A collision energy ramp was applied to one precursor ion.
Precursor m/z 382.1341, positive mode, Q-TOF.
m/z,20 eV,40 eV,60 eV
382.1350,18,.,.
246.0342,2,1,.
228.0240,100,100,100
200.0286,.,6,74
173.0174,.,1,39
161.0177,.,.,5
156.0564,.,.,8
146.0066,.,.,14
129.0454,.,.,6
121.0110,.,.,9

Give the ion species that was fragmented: [M+H]+
Fragment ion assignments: 228.0240 C11H6N3OS+; 200.0286 C10H6N3S+
Composition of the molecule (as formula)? C19H19N5O2S
Resolved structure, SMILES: O=C(c1cnn2c(-c3cccs3)ccnc12)N1CCN(C(=O)C2CC2)CC1
